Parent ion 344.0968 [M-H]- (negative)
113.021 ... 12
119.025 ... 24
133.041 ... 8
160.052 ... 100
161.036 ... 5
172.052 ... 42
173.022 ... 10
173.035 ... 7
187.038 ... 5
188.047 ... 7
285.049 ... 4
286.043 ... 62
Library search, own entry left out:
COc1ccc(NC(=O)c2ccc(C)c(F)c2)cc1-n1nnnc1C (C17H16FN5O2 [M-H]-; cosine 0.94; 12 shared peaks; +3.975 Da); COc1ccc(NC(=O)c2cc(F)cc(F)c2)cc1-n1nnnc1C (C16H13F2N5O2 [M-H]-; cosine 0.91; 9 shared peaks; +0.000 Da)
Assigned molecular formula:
C16H13F2N5O2
Give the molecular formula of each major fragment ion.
172.052 C9H6N3O-; 160.052 C8H6N3O-; 113.021 C6H3F2-
For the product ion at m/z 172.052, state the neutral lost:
C7H6F2N2O
Substructure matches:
amide; methoxy; benzene ring; aryl fluoride
Elucidated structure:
COc1ccc(NC(=O)c2ccc(F)c(F)c2)cc1-n1nnnc1C
MS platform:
Bruker timsTOF Pro 2
CE:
40 eV
CCS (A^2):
179.5
